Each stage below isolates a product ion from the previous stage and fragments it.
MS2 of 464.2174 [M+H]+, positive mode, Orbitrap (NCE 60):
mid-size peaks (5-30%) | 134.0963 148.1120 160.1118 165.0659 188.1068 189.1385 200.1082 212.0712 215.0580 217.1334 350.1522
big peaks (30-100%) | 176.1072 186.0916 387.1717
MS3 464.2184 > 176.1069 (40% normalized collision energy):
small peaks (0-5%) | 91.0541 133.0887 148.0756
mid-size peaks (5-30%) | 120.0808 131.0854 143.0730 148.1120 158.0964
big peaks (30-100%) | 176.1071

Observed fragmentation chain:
C26H30N3O5+ -(C15H16N2O4)-> C11H14NO+
FORMULA: C26H29N3O5
CLASS: Benzopyrans / 1-benzopyrans
SMILES: CC1(C)C=Cc2c(ccc3c2[N+]([O-])=C2C3(O)CC34NC(=O)C5(CCCN5C3=O)CC4C2(C)C)O1
NAME: (-)-Notoamide U
MAIN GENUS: Aspergillus
